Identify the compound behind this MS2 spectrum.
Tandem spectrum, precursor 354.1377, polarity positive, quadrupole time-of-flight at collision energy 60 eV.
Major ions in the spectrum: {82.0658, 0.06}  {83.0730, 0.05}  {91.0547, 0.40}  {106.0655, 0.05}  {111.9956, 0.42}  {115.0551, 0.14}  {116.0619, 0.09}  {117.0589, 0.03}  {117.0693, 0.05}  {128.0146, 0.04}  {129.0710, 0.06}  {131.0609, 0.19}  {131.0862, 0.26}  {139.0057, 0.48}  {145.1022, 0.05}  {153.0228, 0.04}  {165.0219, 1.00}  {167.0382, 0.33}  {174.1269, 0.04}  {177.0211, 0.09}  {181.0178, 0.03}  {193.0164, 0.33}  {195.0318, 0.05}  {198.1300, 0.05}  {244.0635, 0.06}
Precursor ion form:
[M+H]+
Give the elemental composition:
C20H20ClN3O
Which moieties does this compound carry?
tertiary amine, benzene ring, pyridine, pyrrolidine, pyrimidine, aryl chloride
What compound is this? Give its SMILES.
C1(Cc2ccccc2)CCN(Cc2cc(=O)n3cc(Cl)ccc3n2)C1
